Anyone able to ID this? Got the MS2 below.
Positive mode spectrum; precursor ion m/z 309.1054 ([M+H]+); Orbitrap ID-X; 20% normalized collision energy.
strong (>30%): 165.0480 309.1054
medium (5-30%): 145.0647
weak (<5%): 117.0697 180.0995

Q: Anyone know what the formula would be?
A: C18H16N2OS
Q: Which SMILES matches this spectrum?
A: Cc1ccc2nc(NC(=O)C3CC3c3ccccc3)sc2c1
